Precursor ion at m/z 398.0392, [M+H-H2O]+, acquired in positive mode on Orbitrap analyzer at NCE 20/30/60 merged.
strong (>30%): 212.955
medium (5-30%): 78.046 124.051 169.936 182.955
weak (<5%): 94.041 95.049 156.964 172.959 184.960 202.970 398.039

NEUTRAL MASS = 415.0419
PRECURSOR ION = C20H17BrNO3+
FORMULA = C20H18BrNO4
RDBE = 12
SMILES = COc1ccc(Br)c(C(=O)NCC(O)c2ccc(-c3ccco3)cc2)c1
